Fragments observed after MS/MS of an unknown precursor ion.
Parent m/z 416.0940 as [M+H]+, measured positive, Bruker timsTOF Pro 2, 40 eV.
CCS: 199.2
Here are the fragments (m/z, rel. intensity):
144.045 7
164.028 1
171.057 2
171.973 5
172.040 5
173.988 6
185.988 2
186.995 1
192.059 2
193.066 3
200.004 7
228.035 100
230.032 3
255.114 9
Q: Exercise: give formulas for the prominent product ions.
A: 228.035 C11H12Cl2N+, 200.004 C9H8Cl2N+, 173.988 C7H6Cl2N+, 171.973 C7H4Cl2N+, 144.045 C9H6NO+
Q: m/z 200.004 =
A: C9H8Cl2N+
Q: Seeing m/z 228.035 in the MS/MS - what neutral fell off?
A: C10H8N2O2
Q: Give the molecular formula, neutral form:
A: C21H19Cl2N3O2
Q: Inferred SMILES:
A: O=C(NC1CCCN(c2ccc(Cl)cc2Cl)C1)c1cc2ccccc2c(=O)[nH]1
